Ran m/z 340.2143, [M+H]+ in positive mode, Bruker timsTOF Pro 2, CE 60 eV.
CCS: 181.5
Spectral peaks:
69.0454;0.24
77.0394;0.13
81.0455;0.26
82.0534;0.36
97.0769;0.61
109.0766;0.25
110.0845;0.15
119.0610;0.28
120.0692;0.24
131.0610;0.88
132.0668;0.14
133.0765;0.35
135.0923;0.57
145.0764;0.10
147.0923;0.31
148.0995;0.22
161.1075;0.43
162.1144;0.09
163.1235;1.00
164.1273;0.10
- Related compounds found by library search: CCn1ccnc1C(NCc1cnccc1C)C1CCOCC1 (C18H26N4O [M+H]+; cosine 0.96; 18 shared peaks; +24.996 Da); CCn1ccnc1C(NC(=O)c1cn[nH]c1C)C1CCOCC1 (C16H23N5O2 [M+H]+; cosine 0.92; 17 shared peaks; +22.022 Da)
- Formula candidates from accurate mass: C16H26FN5O2 (-0.1 ppm), C17H30N3O2P (-1.6 ppm), C19H25N5O (+3.3 ppm); 20 CHNOPSFCl formulas within 10 ppm
- What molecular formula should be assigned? C19H25N5O
- Identify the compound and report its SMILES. CCn1ccnc1C(NCc1ccc2cn[nH]c2c1)C1CCOCC1
- Identify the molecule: [(1-ethyl-1H-imidazol-2-yl)(oxan-4-yl)methyl][(1H-indazol-6-yl)methyl]amine
